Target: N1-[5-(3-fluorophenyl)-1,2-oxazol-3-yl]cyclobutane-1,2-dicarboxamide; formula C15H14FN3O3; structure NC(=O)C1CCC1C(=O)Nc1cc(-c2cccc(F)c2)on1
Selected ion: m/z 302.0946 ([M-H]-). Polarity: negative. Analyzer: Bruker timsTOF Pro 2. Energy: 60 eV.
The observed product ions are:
strong: 95.0244	176.0387. medium: 95.0301	105.0458	120.0274	134.0118	134.0401	148.0431.
